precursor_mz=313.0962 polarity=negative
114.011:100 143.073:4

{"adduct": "[M-H]-", "candidate_formulas": "C14H19ClN2O4 (+0.5 ppm), C13H19N2O5P (+1.0 ppm), C16H10N8 (+2.0 ppm), C10H20FN2O6P (-2.6 ppm), C13H16F2N4OS (+7.0 ppm); 53 CHNOPSFCl formulas within 10 ppm", "formula": "C14H19ClN2O4", "fragments": "143.073 C7H11O3-, 114.011 C5H5ClN-", "smiles": "Cn1cc(Cl)cc1C(=O)NCC(C(=O)O)C1CCOCC1", "instrument": "Bruker timsTOF Pro 2", "collision_energy": "60 eV", "ccs": "176.5"}
